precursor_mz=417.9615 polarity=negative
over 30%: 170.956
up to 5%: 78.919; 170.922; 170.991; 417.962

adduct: [M-H]-
formula: C17H11BrClN3O3
precursor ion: C17H10BrClN3O3-
fragments: 170.956 C5H4BrN2-; 78.919 Br-
diagnostic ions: 78.919 = bromide
smiles: O=C(Nc1ccc(Cl)cc1C(=O)Nc1ccc(Br)cn1)c1ccco1
instrument: Orbitrap ID-X
collision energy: NCE 30
